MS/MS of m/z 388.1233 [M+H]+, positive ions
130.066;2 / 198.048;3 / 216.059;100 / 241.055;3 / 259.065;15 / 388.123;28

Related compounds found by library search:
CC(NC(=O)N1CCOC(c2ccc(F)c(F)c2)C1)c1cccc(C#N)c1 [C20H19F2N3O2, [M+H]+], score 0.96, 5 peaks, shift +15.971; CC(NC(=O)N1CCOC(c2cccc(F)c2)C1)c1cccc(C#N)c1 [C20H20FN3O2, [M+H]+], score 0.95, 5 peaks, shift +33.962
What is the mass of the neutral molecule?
387.1150
Formulas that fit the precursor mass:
C13H18F5N5OS (+2.1 ppm), C20H19ClFN3O2 (+2.7 ppm), C12H25N3O7S2 (+6.8 ppm), C25H19ClFN (-7.7 ppm), C14H24Cl2FN3O4 (+8.4 ppm); 125 CHNOPSFCl formulas within 10 ppm
Which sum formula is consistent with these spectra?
C20H19ClFN3O2
Molecular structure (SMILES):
CC(NC(=O)N1CCOC(c2ccc(F)c(Cl)c2)C1)c1cccc(C#N)c1
MS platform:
Bruker timsTOF Pro 2
Energy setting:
20 eV
Collision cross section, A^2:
194.2
